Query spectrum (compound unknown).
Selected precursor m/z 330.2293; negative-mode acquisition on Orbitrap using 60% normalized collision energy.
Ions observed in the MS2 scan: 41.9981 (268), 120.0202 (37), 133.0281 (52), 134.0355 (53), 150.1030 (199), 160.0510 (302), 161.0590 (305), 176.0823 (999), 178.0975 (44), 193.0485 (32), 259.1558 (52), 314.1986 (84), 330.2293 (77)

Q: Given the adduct [M-H]-, what is the neutral mass? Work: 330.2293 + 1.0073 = 331.2366 Da.
5 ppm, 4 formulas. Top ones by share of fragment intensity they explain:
C18H37NS2 -0.5 ppm, 6%
C18H29N5O -1.9 ppm, 99%
C13H29F4N5 +2.0 ppm, 2%
C17H33NO5 +2.1 ppm, 11%
For C18H29N5O, m/z 176.0823 corresponds to C9H10N3O-; C17H33NO5 offers no such fragment.
We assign C18H29N5O, which fits the MS/MS peaks best (-1.9 ppm; RDBE = 7).
Main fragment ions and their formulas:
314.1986 C17H24N5O-, loss of CH4
259.1558 C14H19N4O-, loss of pyrrolidine (C4H9N)
176.0823 C9H10N3O-, loss of C9H18N2
161.0590 C8H7N3O-, loss of C10H21N2
160.0510 C8H6N3O-, loss of C10H22N2
150.1030 C8H12N3-, loss of C10H16N2O
134.0355 C6H4N3O-, loss of C12H24N2
133.0281 C6H3N3O-, loss of C12H25N2
41.9981 CNO-, loss of C17H28N4; cyanate
Structural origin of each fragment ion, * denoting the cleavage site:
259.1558 *C1CCCN(C(=O)Nc2cnc(C(C)(C)C)nc2)C1
176.0823 *C(=O)Nc1cnc(C(C)(C)C)nc1
150.1030 *Nc1cnc(C(C)(C)C)nc1
Structure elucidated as CC(C)(C)c1ncc(NC(=O)N2CCCC(N3CCCC3)C2)cn1; its formula is C18H29N5O.
